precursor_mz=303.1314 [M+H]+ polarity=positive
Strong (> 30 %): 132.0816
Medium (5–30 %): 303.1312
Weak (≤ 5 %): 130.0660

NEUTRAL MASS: 302.1231
FORMULA: C17H16F2N2O
RDBE: 10
SMILES: O=C(Nc1cccc(C(F)F)c1)C1Cc2ccccc2CN1
INSTRUMENT: Bruker timsTOF Pro 2
COLLISION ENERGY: 20 eV
CCS: 175.4
